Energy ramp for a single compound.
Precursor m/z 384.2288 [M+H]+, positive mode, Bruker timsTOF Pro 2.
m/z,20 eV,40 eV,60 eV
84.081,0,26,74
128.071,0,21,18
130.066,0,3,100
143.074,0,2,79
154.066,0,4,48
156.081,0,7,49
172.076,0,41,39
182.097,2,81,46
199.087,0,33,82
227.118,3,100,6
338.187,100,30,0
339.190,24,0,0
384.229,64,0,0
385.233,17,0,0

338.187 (C20H24N3O2+) dominates at low energy and 130.066 (C9H8N+) at high energy.
FORMULA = C22H29N3O3
SMILES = CCOC(=O)N1CCCC(C(=O)N2CCC(c3c[nH]c4ccccc34)CC2)C1
